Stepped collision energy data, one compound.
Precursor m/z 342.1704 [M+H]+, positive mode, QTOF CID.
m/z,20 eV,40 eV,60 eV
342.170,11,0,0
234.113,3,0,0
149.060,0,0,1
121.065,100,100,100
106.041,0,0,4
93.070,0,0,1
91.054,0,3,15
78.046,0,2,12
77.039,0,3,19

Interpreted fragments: 121.065 C8H9O+; 91.054 C7H7+; 78.046 C6H6+; 77.039 C6H5+. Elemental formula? C20H23NO4. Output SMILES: CCN(Cc1ccc(OC)cc1)C(=O)Cc1ccc2c(c1)OCCO2.
